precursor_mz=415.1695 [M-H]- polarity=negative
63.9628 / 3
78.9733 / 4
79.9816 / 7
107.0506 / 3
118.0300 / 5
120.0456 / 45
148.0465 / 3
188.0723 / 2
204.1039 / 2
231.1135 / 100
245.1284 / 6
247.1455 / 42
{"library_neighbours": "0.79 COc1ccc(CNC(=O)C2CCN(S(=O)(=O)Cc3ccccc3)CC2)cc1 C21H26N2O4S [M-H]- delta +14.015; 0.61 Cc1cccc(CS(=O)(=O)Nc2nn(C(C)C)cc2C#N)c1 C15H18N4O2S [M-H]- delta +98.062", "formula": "C22H28N2O4S", "precursor_ion": "C22H27N2O4S-", "fragments": "247.1455 C14H19N2O2-; 245.1284 C14H17N2O2-; 231.1135 C13H15N2O2-; 120.0456 C7H6NO-; 118.0300 C7H4NO-; 79.9816 H2NO2S-; 78.9733 HNO2S-", "groups": "amide, methoxy, sulfonamide, benzene ring, piperidine", "smiles": "COc1ccc(CNC(=O)C2CCN(S(=O)(=O)Cc3ccccc3C)CC2)cc1", "name": "N-(4-methoxybenzyl)-1-[(2-methylbenzyl)sulfonyl]piperidine-4-carboxamide", "instrument": "Bruker timsTOF Pro 2", "collision_energy": "60 eV", "ccs": "197.8"}
